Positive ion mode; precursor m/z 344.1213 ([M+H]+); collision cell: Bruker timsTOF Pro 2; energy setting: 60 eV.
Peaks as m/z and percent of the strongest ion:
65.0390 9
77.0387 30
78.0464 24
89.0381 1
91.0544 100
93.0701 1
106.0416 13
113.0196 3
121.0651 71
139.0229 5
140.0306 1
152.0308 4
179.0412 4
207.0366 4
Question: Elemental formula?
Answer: C18H15F2N3O2
Question: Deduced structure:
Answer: COc1cccc(CNC(=O)c2ccn(-c3c(F)cccc3F)n2)c1
